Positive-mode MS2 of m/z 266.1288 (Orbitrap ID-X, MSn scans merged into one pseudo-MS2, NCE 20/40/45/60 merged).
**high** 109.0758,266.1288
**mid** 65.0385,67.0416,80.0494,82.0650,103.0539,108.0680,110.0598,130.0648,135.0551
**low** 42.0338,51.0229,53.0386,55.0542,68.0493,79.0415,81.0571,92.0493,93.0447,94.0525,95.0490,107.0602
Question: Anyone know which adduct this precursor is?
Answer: [M+H]+
Question: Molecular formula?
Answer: C16H15N3O
Question: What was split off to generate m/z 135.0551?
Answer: C9H9N
Question: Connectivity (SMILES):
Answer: Cc1ccncc1NC(=O)C(C)c1cccc(C#N)c1
